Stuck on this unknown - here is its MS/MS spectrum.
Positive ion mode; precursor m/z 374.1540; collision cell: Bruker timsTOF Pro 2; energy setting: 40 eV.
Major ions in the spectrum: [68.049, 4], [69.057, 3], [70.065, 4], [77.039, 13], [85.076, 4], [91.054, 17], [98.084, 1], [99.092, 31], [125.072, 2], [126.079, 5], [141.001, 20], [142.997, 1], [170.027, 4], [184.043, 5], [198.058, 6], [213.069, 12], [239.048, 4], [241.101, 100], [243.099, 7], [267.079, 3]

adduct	[M+H]+
neutral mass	373.1460
precursor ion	C19H24N3O3S+
formula	C19H23N3O3S
groups	sulfonamide, urea, benzene ring
smiles	O=C(NCc1ccccc1)N1CCCN(S(=O)(=O)c2ccccc2)CC1
